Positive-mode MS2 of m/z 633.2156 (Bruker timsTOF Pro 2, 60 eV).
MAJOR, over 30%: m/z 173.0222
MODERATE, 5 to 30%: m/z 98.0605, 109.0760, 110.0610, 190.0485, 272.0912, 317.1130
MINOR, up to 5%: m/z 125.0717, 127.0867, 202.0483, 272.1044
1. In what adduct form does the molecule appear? [2M+H]+
2. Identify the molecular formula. C14H15F3N2O3
3. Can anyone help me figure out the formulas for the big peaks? 109.0760 C6H9N2+, 98.0605 C5H8NO+
4. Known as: 1-[3-(difluoromethyl)-4-fluorobenzoyl]-4-hydroxypiperidine-4-carboxamide
5. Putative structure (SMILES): NC(=O)C1(O)CCN(C(=O)c2ccc(F)c(C(F)F)c2)CC1
